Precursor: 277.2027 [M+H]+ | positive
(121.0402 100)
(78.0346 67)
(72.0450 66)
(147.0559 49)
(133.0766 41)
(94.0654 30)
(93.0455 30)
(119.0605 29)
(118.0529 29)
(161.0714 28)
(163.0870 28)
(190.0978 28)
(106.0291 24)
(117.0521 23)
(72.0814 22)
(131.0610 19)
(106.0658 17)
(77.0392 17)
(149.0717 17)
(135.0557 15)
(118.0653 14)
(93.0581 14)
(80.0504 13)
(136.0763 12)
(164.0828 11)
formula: C15H24N4O
fragments: 121.0402 C6H5N2O+; 78.0346 C5H4N+; 72.0450 C3H6NO+
smiles: CC1CN(c2ccc(C(=O)N(C)C)cn2)CC(C)N1C
instrument: Bruker timsTOF Pro 2
collision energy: 60 eV
ccs: 171.8
